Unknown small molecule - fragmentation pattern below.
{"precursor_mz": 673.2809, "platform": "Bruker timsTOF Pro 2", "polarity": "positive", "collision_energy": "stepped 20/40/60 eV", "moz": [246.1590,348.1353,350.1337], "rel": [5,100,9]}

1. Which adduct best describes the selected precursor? [2M+Na]+
2. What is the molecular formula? C15H23N3O3S
3. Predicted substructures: amide, sulfone, pyridine, piperidine
4. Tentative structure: CC1CCN(c2ccc(C(=O)NCCS(C)(=O)=O)cn2)CC1
